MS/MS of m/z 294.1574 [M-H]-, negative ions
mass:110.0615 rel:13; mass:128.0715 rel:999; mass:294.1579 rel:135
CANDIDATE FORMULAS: C13H21N5O3 (+0.8 ppm), C12H25NO7 (+5.3 ppm), C12H26ClN3O3 (-5.4 ppm); 13 CHNOPSFCl formulas within 10 ppm
FORMULA: C13H21N5O3
GROUPS: carboxylic acid; urea
SMILES: CCc1nncn1CCNC(=O)NC1CCC(C(=O)O)C1
INSTRUMENT: Bruker timsTOF Pro 2
COLLISION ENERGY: stepped 20/40/60 eV
CCS: 169.7
